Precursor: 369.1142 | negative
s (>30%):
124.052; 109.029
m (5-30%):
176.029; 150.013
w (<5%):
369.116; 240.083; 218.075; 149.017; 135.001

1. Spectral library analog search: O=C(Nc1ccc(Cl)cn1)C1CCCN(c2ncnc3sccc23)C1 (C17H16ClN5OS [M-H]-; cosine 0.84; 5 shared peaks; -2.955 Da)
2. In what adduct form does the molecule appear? [M-H]-
3. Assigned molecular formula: C17H18N6O2S
4. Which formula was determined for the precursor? C17H17N6O2S-
5. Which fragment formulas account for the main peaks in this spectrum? 218.075 C11H12N3S-; 176.029 C8H6N3S-; 150.013 C6H4N3S-; 124.052 C5H6N3O-
6. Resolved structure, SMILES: COc1cc(NC(=O)C2CCCN(c3ncnc4sccc34)C2)ncn1
7. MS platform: Bruker timsTOF Pro 2
8. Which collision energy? 40 eV
9. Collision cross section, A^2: 188.2
